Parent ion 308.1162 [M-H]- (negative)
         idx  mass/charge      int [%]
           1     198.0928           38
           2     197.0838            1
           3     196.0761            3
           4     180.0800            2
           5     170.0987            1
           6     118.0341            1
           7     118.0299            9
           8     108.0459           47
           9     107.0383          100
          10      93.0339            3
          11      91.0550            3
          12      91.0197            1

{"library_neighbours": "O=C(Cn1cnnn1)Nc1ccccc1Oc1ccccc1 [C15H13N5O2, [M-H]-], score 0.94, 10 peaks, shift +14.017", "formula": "C16H15N5O2", "smiles": "Cc1ccc(Oc2ccccc2NC(=O)Cn2cnnn2)cc1", "name": "N-[2-(4-methylphenoxy)phenyl]-2-(1H-1,2,3,4-tetrazol-1-yl)acetamide", "instrument": "Bruker timsTOF Pro 2", "collision_energy": "60 eV", "ccs": "170.5"}
